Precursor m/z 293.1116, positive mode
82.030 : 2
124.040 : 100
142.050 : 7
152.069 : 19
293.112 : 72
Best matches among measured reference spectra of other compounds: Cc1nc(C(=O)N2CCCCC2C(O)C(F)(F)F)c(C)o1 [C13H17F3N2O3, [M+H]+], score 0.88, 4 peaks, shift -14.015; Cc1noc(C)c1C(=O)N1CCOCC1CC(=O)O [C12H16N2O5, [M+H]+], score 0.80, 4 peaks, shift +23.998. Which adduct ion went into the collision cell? [M+H]+. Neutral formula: C12H15F3N2O3. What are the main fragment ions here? 152.069 C6H9F3N+. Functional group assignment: amide; alcohol; piperidine; trifluoromethyl. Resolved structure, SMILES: Cc1nc(C(=O)N2CCCC(O)(C(F)(F)F)C2)c(C)o1. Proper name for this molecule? 1-(2,5-dimethyl-1,3-oxazole-4-carbonyl)-3-(trifluoromethyl)piperidin-3-ol. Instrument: Bruker timsTOF Pro 2. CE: 20 eV. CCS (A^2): 156.2.
